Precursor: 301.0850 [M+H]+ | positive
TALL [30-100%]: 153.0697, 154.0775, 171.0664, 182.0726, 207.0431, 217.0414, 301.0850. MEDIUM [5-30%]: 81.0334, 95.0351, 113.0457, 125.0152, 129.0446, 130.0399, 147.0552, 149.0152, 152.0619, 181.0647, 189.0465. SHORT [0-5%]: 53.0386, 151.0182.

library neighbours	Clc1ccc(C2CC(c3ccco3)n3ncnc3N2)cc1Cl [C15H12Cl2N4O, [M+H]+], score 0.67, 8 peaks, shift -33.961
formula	C15H13ClN4O
diagnostic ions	125.0152 = chlorobenzyl
rdbe	11
smiles	Clc1ccccc1C1CC(c2ccco2)n2ncnc2N1
name	5-(2-chlorophenyl)-7-(2-furyl)-4,5,6,7-tetrahydro[1,2,4]triazolo[1,5-a]pyrimidine
instrument	Orbitrap ID-X, MSn scans merged into one pseudo-MS2
collision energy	stepped or merged NCE 15/20/30/40/60
